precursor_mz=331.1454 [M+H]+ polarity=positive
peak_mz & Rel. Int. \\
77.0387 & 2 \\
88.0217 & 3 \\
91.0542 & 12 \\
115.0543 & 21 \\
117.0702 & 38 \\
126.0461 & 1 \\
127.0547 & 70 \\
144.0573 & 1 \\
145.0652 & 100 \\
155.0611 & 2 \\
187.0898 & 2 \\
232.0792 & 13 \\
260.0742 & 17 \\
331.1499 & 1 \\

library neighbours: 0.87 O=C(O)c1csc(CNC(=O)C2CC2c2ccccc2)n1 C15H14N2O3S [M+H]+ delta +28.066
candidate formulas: C16H24FO4P (-4.5 ppm), C18H22N2O2S (-6.3 ppm), C12H21F3N2O5 (-6.5 ppm); 59 CHNOPSFCl formulas within 10 ppm
formula: C18H22N2O2S
precursor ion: C18H23N2O2S+
fragments: 145.0652 C10H9O+; 127.0547 C10H7+; 117.0702 C9H9+
rdbe: 9
name: N-(cyclopropylmethyl)-3-(2-phenylcyclopropanecarbonyl)-1,3-thiazolidine-4-carboxamide
smiles: C1(CNC(=O)C2CSCN2C(=O)C2CC2c2ccccc2)CC1
instrument: Bruker timsTOF Pro 2
collision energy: 20/40/60 eV combined
ccs: 185.5
